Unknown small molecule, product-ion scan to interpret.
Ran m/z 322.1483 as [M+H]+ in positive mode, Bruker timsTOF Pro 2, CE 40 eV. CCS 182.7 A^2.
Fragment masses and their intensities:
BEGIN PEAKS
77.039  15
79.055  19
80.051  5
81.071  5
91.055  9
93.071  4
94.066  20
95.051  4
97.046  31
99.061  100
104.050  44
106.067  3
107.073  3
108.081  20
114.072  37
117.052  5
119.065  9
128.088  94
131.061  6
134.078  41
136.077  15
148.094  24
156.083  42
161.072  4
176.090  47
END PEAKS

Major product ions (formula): 176.090 C8H12F2NO+, 128.088 C7H11FN+, 99.061 C6H8F+
Precursor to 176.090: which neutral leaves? C7H6N4
MolecularFormula: C15H17F2N5O
Deduced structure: O=C(Cn1nnc(-c2ccccc2)n1)NC1CCC(F)(F)CC1
Name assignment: N-(4,4-difluorocyclohexyl)-2-(5-phenyl-2H-1,2,3,4-tetrazol-2-yl)acetamide
